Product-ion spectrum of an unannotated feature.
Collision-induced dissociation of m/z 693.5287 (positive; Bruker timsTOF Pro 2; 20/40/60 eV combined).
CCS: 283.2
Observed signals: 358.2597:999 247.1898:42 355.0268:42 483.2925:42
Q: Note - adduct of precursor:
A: [2M+Na]+
Q: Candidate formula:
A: C18H33N5O
Q: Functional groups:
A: tertiary amine, urea, piperidine, pyrazole
Q: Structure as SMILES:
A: CC(C)CCn1ncc(NC(=O)NC2CCN(C)CC2)c1C(C)C
